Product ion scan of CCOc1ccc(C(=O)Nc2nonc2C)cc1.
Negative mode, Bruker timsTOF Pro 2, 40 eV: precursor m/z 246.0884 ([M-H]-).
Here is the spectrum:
mass/charge,int %
89.0274,4
92.0269,100
104.0276,7
117.0219,43
120.0219,31
160.0283,36
189.0676,6
CCS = 159.3
